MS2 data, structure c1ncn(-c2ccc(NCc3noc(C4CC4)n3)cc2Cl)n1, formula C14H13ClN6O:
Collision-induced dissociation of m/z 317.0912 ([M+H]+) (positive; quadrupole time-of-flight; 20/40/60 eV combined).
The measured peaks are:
Intense (>30%): [207.044 [C9H8ClN4+]; 317.092 [C14H14ClN6O+]]
Moderate (5-30%): [117.046; 118.053; 144.056 [C8H6N3+]; 145.064; 152.014; 165.022; 180.033 [C8H7ClN3+]]
CCS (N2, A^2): 182.4
